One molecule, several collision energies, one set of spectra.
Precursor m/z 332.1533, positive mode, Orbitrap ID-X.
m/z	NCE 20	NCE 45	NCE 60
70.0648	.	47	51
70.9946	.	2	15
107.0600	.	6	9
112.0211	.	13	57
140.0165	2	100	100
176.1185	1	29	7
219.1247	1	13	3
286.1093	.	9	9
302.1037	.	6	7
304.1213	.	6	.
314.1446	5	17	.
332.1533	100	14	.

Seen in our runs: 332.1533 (C16H22N5OS+) tops the low-energy scan, 140.0165 (C6H6NOS+) tops the high-energy scan.
- How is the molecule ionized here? [M+H]+
- Molecular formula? C16H21N5OS
- SMILES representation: Cc1cc(N2CCCC2)nc(CNC(=O)c2sc(C)nc2C)n1
